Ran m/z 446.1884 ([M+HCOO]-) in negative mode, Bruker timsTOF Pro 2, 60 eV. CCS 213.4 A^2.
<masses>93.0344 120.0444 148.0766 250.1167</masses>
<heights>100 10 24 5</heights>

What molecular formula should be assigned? C22H25F2N3O2. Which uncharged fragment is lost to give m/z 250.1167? C10H12O4. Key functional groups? tertiary amine; urea; benzene ring; piperidine; aryl fluoride. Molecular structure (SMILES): O=C(NC1CCN(Cc2ccc(F)c(F)c2)CC1)NC1CCOc2ccccc21.
